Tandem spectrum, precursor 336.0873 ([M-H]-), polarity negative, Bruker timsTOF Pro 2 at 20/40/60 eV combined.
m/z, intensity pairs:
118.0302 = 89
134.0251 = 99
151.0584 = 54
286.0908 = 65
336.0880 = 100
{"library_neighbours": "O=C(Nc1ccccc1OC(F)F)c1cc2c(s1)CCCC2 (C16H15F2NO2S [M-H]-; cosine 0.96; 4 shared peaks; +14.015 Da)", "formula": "C17H17F2NO2S", "fragments": "286.0908 C16H16NO2S-; 151.0584 C9H11S-; 134.0251 C7H4NO2-; 118.0302 C7H4NO-", "smiles": "O=C(Nc1ccccc1OC(F)F)c1cc2c(s1)CCCCC2"}
